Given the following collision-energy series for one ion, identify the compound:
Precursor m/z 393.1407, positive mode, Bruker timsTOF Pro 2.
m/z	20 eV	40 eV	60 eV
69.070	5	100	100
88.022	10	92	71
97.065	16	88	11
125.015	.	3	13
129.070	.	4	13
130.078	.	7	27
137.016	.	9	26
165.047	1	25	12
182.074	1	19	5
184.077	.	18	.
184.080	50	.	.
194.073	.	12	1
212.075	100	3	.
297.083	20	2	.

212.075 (C10H14NO2S+) dominates at low energy and 69.070 (C5H9+) at high energy.
1. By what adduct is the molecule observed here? [M+H]+
2. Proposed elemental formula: C20H25ClN2O2S
3. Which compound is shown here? N-{[1-(4-chlorophenyl)cyclopropyl]methyl}-3-cyclopentanecarbonyl-1,3-thiazolidine-4-carboxamide
4. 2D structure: O=C(NCC1(c2ccc(Cl)cc2)CC1)C1CSCN1C(=O)C1CCCC1
